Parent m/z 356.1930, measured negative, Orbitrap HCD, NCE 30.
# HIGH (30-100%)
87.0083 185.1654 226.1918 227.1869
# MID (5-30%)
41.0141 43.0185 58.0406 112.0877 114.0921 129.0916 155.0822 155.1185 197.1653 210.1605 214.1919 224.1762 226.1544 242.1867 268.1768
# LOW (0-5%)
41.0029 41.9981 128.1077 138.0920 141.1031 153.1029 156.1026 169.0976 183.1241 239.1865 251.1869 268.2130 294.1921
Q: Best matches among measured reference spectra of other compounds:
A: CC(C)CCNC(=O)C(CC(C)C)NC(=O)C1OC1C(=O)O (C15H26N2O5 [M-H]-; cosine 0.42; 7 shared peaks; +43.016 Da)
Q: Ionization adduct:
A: [M-H]-
Q: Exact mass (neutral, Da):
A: 357.2012
Q: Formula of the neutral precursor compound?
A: C15H27N5O5
Q: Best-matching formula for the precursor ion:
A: C15H26N5O5-
Q: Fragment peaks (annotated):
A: 268.1768 C12H22N5O2-; 227.1869 C11H23N4O-; 214.1919 C11H24N3O-; 210.1605 C11H20N3O-; 197.1653 C11H21N2O-; 185.1654 C10H21N2O-; 87.0083 C3H3O3-; 41.0141 CHN2-
Q: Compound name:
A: (2S,3S)-3-[[(2S)-1-(4-carbamimidamidobutylamino)-4-methyl-1-oxopentan-2-yl]carbamoyl]oxirane-2-carboxylic acid
Q: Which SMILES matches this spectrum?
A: CC(C)CC(NC(=O)C1OC1C(=O)O)C(=O)NCCCCN=C(N)N
